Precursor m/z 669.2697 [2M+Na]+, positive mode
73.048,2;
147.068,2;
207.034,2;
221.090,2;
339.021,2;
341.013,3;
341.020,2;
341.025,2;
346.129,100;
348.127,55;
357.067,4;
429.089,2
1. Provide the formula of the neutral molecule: C16H22ClN3O2
2. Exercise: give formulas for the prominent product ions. 346.129 C16H22ClN3NaO2+
3. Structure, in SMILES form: CNC(=O)C1CCCN1C(=O)CCNc1ccc(C)c(Cl)c1
4. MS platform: Bruker timsTOF Pro 2
5. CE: 40 eV
6. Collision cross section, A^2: 237.5
